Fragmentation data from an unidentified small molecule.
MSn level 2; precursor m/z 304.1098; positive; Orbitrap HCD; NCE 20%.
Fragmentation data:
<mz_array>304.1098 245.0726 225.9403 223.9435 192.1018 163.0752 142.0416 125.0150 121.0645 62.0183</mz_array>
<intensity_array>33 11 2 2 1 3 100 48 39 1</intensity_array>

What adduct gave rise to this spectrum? [M+H]+. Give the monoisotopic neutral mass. 303.1026. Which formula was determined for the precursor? C17H19ClNO2+. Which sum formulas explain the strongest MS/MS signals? 142.0416 C7H9ClN+; 125.0150 C7H6Cl+; 121.0645 C8H9O+. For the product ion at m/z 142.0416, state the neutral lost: C10H10O2. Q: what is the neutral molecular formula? C17H18ClNO2. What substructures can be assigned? amide; methoxy; benzene ring; aryl chloride. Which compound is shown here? N-(2-chlorobenzyl)-3-(4-methoxyphenyl)propanamide. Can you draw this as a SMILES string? COc1ccc(CCC(=O)NCc2ccccc2Cl)cc1.
